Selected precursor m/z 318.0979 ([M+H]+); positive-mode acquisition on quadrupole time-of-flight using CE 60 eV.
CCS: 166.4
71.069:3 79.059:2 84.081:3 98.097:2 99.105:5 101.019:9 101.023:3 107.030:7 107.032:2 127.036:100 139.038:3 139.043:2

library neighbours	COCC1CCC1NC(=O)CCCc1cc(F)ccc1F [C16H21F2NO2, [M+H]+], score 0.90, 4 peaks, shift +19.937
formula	C14H17F2NO3S
fragments	127.036 C7H5F2+, 107.030 C7H4F+, 99.105 C6H13N+
smiles	CC1(C)CN(C(=O)Cc2cc(F)ccc2F)CCS1(=O)=O
name	4-[2-(2,5-difluorophenyl)acetyl]-2,2-dimethyl-1lambda6-thiomorpholine-1,1-dione
